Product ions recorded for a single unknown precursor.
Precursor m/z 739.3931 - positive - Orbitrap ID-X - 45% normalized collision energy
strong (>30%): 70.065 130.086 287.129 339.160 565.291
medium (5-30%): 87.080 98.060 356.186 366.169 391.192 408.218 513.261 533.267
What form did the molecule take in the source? [M+H]+. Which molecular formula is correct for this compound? C40H50N8O6. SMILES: COC(=O)NC(C(=O)N1CCCC1c1ncc(-c2ccc(-c3ccc(-c4cnc(C5CCCN5C(=O)C(NC(=O)OC)C(C)C)[nH]4)cc3)cc2)[nH]1)C(C)C. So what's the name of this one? Daclatasvir.
